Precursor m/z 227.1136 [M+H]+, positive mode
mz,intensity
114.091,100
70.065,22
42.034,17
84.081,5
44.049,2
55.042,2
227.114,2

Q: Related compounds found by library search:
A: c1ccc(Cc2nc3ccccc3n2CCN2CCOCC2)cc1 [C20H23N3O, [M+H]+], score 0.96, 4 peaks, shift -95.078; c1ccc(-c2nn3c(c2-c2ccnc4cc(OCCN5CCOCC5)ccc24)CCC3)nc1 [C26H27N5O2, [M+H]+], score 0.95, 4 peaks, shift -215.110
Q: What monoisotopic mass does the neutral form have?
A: 226.1066
Q: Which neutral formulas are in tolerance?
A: C7H16F2N4S (-0.2 ppm), C9H14N4O3 (-1.2 ppm), C8H18O7 (+4.7 ppm)
Q: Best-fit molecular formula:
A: C9H14N4O3
Q: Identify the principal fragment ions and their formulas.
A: 114.091 C6H12NO+; 84.081 C5H10N+; 70.065 C4H8N+; 42.034 C2H4N+
Q: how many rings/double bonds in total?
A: 5
Q: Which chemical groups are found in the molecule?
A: tertiary amine, nitro, morpholine, imidazole
Q: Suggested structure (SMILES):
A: O=[N+]([O-])c1cncn1CCN1CCOCC1
Q: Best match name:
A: Nimorazole
Q: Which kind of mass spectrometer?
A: Orbitrap ID-X, MSn scans merged into one pseudo-MS2
Q: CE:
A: NCE 15/20/40/60 merged
